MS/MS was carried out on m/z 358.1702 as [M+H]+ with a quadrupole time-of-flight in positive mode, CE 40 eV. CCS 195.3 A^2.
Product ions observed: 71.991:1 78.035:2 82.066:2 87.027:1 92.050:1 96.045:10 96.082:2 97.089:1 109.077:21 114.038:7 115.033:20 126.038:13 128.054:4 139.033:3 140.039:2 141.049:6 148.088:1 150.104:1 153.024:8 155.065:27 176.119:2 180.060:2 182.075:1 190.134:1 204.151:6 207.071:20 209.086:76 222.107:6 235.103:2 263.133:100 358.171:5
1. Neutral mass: 357.1623
2. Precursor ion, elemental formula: C18H24N5OS+
3. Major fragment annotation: 263.133 C13H19N4S+, 209.086 C9H13N4S+, 207.071 C9H11N4S+, 153.024 C5H5N4S+, 96.045 C5H6NO+
4. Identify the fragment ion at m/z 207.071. C9H11N4S+
5. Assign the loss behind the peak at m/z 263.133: C5H5NO
6. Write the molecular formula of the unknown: C18H23N5OS
7. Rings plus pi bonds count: 10
8. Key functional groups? pyridine; piperidine; imidazole
9. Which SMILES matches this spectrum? CC(C)(C)c1cn2nc(N3CCC(Oc4ccccn4)CC3)sc2n1
